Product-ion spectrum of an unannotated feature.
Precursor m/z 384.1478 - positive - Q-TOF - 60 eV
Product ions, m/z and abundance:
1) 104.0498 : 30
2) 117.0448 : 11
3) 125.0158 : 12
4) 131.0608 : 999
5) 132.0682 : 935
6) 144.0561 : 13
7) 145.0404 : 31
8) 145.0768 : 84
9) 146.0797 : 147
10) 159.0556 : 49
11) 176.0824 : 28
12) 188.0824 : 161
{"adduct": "[M+H]+", "formula": "C21H22ClN3O2", "smiles": "Cn1cnc2cccc(C(=O)NCC3(c4ccc(Cl)cc4)CCOCC3)c21"}
